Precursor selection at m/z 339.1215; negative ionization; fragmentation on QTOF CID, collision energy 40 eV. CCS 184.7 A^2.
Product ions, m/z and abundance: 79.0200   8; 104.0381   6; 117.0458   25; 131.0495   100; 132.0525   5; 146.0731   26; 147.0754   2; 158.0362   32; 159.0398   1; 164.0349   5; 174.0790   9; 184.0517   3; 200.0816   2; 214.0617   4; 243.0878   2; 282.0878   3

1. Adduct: [M-H]-
2. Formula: C16H16N6O3
3. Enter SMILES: CC(NC(=O)c1ccco1)C(=O)Nc1cccc(-c2nnnn2C)c1
